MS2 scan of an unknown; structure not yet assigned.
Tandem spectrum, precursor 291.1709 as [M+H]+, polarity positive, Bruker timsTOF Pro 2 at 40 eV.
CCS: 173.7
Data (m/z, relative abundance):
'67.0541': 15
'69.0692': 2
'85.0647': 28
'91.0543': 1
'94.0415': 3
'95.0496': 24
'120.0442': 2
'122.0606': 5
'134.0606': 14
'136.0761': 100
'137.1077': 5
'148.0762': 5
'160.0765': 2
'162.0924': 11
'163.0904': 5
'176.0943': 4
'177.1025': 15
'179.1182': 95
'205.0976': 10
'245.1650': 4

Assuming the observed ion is [M+H]+, M is 291.1709 - 1.0073 = 290.1636 Da.
Accurate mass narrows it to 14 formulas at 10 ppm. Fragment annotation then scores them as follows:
C9H22N8OS -0.4 ppm, 84%
C16H22N2O3 +2.0 ppm, 99%
C9H19FN8O2 +7.3 ppm, 92%
The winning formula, C16H22N2O3, shows a +2.0 ppm deviation and RDBE 7.
The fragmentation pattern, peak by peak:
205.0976 C11H13N2O2+, loss of C5H10O
179.1182 C10H15N2O+, loss of C6H8O2
177.1025 C10H13N2O+, loss of C6H10O2
162.0924 C10H12NO+, loss of C6H11NO2
136.0761 C8H10NO+, loss of C8H13NO2
134.0606 C8H8NO+, loss of C8H15NO2
95.0496 C6H7O+, loss of C10H16N2O2
85.0647 C5H9O+, loss of C11H14N2O2
67.0541 C5H7+, loss of C11H16N2O3
These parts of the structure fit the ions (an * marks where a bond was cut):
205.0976 *C(=O)N1CCN(c2cccc(O)c2)CC1
179.1182 *N1CCN(c2cccc(O)c2)CC1
177.1025 *N1CCN(c2cccc(O)c2)CC1
162.0924 *CCN(CC*)c1cccc(O)c1
Compound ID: 3-[4-(1-hydroxycyclopentanecarbonyl)piperazin-1-yl]phenol; molecular formula C16H22N2O3; SMILES O=C(N1CCN(c2cccc(O)c2)CC1)C1(O)CCCC1
